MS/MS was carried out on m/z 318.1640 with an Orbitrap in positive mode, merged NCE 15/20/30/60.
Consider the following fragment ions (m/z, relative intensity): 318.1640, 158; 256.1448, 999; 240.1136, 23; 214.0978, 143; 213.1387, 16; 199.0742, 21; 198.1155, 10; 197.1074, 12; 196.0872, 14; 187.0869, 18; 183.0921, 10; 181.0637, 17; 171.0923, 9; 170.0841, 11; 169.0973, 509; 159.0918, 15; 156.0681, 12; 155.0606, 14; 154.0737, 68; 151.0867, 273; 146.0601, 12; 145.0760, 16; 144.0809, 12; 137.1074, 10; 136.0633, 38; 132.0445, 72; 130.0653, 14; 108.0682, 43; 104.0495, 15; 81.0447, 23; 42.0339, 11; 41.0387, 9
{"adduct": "[M+H]+", "fragments": "256.1448 C15H18N3O+; 214.0978 C12H12N3O+; 151.0867 C8H11N2O+; 132.0445 C8H6NO+; 108.0682 C6H8N2+", "formula": "C17H23N3OS", "smiles": "CCSCc1cccc(NC(=O)c2cc(C(C)C)n(C)n2)c1"}
